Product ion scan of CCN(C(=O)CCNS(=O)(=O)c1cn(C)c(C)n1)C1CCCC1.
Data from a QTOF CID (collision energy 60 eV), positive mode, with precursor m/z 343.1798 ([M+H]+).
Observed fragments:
159.0231 (999)
95.0611 (279) "C5H7N2+"
97.0764 (143) "C5H9N2+"
176.0497 (109)
100.0764 (88) "C5H10NO+"
115.0328 (51) "C4H7N2S+"
161.0180 (40)
74.0060 (39) "C2H4NS+"
72.0448 (36) "C3H6NO+"
111.0557 (35) "C5H7N2O+"
83.0610 (35) "C4H7N2+"
114.1286 (35) "C7H16N+"
177.0340 (25)
